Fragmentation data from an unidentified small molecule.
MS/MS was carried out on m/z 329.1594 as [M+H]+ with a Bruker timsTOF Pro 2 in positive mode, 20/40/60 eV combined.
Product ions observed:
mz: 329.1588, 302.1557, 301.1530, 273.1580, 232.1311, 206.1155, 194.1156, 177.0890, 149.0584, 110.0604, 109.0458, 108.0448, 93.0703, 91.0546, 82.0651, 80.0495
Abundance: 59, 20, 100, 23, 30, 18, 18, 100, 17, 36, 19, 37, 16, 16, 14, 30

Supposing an [M+H]+ ion, M works out to 329.1594 - 1.0073 = 328.1521 Da.
10 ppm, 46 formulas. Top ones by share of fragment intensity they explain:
C10H17FN10O2 +0.4 ppm, 92%
C15H19F3N4O +3.1 ppm, 96%
C13H16N10O +3.9 ppm, 92%
Looks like C15H19F3N4O is the answer: fragments fit, +3.1 ppm, RDBE 7.
Proposed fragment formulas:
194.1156 C9H15F3N+, loss of C6H5N3O
177.0890 C9H12F3+, loss of C6H8N4O
110.0604 C6H8NO+, loss of C9H12F3N3
108.0448 C6H6NO+, loss of C9H14F3N3
80.0495 C5H6N+, loss of C10H14F3N3O
Cleaved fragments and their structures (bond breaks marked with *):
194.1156 *N1C2CCC1CC(CC(F)(F)F)C2
177.0890 *C1CCC(*)CC(CC(F)(F)F)C1
Top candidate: 8-[1-(prop-2-en-1-yl)-1H-1,2,3-triazole-4-carbonyl]-3-(2,2,2-trifluoroethyl)-8-azabicyclo[3.2.1]octane, C15H19F3N4O, SMILES C=CCn1cc(C(=O)N2C3CCC2CC(CC(F)(F)F)C3)nn1
